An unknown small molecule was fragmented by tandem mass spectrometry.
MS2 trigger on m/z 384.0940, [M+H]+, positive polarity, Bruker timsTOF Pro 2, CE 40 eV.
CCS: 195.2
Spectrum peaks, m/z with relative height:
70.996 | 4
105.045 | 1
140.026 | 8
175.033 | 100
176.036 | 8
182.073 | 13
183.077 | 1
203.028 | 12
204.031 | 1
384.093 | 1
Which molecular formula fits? C20H18ClN3OS
Annotated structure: O=C(Cc1csc(-c2cccnc2)n1)N1CCCCc2cc(Cl)ccc21
